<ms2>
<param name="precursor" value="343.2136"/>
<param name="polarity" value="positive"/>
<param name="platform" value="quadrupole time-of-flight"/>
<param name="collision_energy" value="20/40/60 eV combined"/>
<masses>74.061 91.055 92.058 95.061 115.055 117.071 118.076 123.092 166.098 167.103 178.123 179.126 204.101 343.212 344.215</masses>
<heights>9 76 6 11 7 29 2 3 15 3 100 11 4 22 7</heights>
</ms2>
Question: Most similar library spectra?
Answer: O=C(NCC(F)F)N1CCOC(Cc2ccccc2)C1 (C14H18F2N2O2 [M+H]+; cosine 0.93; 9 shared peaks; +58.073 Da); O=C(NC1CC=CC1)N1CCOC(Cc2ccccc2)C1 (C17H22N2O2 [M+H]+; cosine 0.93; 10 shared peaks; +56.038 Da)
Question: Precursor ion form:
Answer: [M+H]+
Question: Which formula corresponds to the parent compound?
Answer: C19H26N4O2
Question: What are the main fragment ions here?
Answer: 178.123 C11H16NO+, 117.071 C9H9+, 91.055 C7H7+
Question: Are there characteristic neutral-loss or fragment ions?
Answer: 91.055 = benzyl/tropylium
Question: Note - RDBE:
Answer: 9
Question: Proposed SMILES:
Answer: Cc1[nH]ncc1CCCNC(=O)N1CCOC(Cc2ccccc2)C1
